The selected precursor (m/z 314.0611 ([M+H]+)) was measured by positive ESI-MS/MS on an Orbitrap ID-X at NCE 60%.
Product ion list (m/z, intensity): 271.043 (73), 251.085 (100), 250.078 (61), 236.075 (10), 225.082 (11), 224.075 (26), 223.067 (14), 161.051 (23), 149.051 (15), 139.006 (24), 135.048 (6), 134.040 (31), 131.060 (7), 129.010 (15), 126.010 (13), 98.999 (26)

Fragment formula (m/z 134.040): C8H5FN+. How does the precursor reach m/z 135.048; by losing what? C7H4ClN4. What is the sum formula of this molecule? C15H9ClFN5. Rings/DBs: 13. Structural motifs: benzene ring, indole, aryl fluoride, aryl chloride. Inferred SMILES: c1(-c2c[nH]c3ccc(F)cc23)nnnn1-c1ccc(Cl)cc1. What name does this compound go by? 3-[1-(4-chlorophenyl)-1H-tetraazol-5-yl]-5-fluoro-1H-indole.
